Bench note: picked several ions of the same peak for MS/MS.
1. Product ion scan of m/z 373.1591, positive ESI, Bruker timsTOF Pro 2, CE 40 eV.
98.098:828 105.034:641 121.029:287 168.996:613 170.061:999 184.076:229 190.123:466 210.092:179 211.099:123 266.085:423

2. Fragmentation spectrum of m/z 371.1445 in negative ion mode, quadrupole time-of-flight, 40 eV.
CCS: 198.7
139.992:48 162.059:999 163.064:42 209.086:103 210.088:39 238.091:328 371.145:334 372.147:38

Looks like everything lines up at 372.1518 from 373.1591 as [M+H]+, 372.1518 from 371.1445 as [M-H]- neutral.
1. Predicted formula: C20H24N2O3S
2. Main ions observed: from the [M+H]+ precursor, 266.085 C13H16NO3S+, 210.092 C14H12NO+, 168.996 C7H5O3S+, 105.034 C7H5O+, 98.098 C6H12N+
3. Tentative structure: Cc1ccccc1NC(=O)c1cccc(S(=O)(=O)N2CCCCCC2)c1
